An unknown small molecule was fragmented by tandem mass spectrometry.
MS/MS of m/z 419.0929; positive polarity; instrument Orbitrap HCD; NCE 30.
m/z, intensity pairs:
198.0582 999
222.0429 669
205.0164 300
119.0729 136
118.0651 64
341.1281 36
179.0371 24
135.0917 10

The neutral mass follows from [M+H]+ as 419.0929 - 1.0073 = 418.0856 Da.
formula_candidates=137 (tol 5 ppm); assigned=C19H19ClN4O3S; error=-2.4 ppm; rdbe=12
Proposed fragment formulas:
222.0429 C10H9ClN3O+, loss of C9H11NO2S
205.0164 C10H6ClN2O+, loss of C9H14N2O2S
198.0582 C9H12NO2S+, loss of C10H8ClN3O
119.0729 C8H9N+, loss of C11H11ClN3O3S
118.0651 C8H8N+, loss of C11H12ClN3O3S
Likely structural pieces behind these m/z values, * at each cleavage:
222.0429 *NC(=O)c1cn[nH]c1-c1ccc(Cl)cc1
205.0164 *C(=O)c1cn[nH]c1-c1ccc(Cl)cc1
198.0582 *C(C)c1cccc(NS(C)(=O)=O)c1
Candidate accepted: N(c1cccc(C(C)NC(=O)c2cn[nH]c2-c2ccc(Cl)cc2)c1)S(C)(=O)=O, C19H19ClN4O3S.
